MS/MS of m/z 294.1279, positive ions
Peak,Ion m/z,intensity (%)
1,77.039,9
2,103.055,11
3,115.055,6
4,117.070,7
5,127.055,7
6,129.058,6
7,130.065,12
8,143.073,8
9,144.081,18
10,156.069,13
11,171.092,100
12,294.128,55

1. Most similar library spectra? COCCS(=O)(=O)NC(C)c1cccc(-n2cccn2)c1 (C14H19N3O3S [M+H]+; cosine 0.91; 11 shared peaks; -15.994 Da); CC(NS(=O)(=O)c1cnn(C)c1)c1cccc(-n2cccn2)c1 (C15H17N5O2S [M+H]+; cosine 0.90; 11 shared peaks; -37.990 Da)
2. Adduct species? [M+H]+
3. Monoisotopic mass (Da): 293.1198
4. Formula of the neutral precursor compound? C14H19N3O2S
5. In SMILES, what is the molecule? CCCS(=O)(=O)NC(C)c1cccc(-n2cccn2)c1
6. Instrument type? Bruker timsTOF Pro 2
7. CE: stepped 20/40/60 eV
8. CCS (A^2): 162.8
